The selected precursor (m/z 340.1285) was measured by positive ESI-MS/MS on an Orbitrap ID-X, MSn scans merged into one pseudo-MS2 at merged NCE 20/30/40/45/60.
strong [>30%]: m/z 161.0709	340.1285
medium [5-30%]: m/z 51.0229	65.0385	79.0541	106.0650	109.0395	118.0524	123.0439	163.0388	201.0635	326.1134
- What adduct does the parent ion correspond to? [M+H]+
- Formulas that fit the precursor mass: C18H17N3O4 (-2.0 ppm), C11H17N9O2S (-4.0 ppm), C7H18F4N7O2P (+4.9 ppm), C11H22N3O7P (+5.0 ppm); 33 CHNOPSFCl formulas within 5 ppm
- What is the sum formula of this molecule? C18H17N3O4
- Structure, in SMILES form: COC(=O)c1ccc(C(=O)NCc2ccc(-c3ccnn3C)o2)cc1
